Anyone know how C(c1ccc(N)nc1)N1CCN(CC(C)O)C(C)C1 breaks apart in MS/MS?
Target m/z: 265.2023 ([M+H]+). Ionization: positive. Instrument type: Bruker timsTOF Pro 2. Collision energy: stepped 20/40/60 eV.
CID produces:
80.050:126 92.037:55 107.061:999 159.150:465 265.203:33
